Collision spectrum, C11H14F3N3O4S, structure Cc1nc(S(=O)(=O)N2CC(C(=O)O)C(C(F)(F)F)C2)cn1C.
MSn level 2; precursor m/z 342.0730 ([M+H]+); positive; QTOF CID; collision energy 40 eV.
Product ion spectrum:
74.0066;0.03
83.0614;0.03 (C4H7N2+)
95.0609;0.30 (C5H7N2+)
111.0555;0.03
115.0329;0.06 (C4H7N2S+)
159.0226;1.00 (C5H7N2O2S+)
161.0188;0.02
166.0479;0.02 (C6H7F3NO+)
177.0331;0.25
CCS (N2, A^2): 167.7
